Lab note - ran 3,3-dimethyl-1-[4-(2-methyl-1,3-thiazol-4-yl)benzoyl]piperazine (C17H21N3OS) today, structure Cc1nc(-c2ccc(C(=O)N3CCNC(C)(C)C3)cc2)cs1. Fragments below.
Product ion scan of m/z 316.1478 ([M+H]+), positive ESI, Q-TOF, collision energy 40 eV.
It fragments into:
strong (>30%): 174.038 202.033
medium (5-30%): 204.030 245.075
weak (<5%): 133.011 176.034
Ion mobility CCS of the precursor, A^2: 183.5
